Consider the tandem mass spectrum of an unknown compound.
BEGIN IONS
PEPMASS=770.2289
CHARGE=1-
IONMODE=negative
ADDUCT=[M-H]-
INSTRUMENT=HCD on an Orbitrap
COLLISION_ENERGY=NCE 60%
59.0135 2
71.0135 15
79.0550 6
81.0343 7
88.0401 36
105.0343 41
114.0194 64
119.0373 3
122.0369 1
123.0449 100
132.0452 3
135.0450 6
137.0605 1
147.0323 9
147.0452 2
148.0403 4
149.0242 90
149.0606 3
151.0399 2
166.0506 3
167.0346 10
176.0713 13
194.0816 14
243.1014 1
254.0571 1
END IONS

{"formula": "C37H41NO17", "groups": "carboxylic acid; ester; amide; phenol; alcohol; methoxy; glycoside", "smiles": "c1(OC(=O)c2c(C)cc(OC)cc2OC)cc(C)c(C(=O)Oc2cc(C)c(C(=O)NC(C)C(=O)O)c(O)c2)c(OC2OC(CO)C(O)C(O)C2OC(C)=O)c1", "name": "Amidepsine H"}
